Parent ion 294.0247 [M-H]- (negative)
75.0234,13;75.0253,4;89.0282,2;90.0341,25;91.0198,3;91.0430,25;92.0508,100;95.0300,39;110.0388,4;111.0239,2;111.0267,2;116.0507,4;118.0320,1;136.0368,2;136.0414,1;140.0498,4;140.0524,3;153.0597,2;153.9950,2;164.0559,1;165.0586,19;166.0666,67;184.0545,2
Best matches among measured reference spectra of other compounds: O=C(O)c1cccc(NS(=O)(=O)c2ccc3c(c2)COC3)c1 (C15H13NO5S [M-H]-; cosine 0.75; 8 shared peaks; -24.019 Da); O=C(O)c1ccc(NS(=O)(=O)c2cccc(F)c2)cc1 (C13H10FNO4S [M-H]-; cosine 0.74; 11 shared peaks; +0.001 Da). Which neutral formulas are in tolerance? C13H10FNO4S (+1.8 ppm), C8H5F4N5O3 (-3.0 ppm), C7H12F3NO6S (-6.0 ppm); 54 CHNOPSFCl formulas within 10 ppm. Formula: C13H10FNO4S. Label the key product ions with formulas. 95.0300 C6H4F-, 92.0508 C6H6N-, 91.0430 C6H5N-. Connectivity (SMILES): O=C(O)c1cccc(NS(=O)(=O)c2ccccc2F)c1. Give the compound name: 3-(2-fluorobenzenesulfonamido)benzoic acid. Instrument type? Bruker timsTOF Pro 2. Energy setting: 60 eV. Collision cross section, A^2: 160.1.
